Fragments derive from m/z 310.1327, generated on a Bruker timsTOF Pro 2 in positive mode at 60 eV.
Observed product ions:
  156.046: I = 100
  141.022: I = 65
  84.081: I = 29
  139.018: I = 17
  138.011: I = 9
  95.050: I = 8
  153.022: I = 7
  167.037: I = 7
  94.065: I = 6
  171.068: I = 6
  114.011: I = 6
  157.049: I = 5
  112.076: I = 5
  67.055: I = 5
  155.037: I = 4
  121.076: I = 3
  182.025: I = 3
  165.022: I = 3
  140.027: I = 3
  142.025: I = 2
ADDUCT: [M+H]+
FORMULA: C15H20ClN3O2
FRAGMENTS: 156.046 C10H6NO+; 153.022 C7H6ClN2+; 138.011 C7H5ClN+; 95.050 C6H7O+; 84.081 C5H10N+
SMILES: CN(C)c1c(Cl)cccc1NC(=O)C1CCCCC(=O)N1
